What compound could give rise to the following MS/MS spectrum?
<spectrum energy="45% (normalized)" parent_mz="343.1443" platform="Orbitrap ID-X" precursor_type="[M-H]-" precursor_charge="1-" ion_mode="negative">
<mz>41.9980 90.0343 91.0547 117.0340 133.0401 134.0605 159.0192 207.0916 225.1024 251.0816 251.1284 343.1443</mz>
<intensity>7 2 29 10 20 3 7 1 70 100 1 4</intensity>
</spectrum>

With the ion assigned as [M-H]-, the free molecule has mass 343.1443 + 1.0073 = 344.1516.
Mass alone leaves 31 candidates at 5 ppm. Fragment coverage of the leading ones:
C12H18F2N8O2 -1.5 ppm, 100%
C22H20N2O2 -2.6 ppm, 100%
C13H22FN6O2P -2.9 ppm, 100%
Coverage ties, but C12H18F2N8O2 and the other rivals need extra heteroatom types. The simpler C22H20N2O2 is right (-2.6 ppm; RDBE 14).
Can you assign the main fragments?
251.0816 C15H11N2O2-, loss of toluene (C7H8)
225.1024 C14H13N2O-, loss of C8H6O
159.0192 C8H3N2O2-, loss of C14H16
133.0401 C7H5N2O-, loss of C15H14O
117.0340 C8H5O-, loss of C14H14N2O
91.0547 C7H7-, loss of C15H12N2O2
41.9980 CNO-, loss of C21H19NO; cyanate
Output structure Cc1ccccc1C(=O)Nc1cccc(NC(=O)Cc2ccccc2)c1, formula C22H20N2O2.
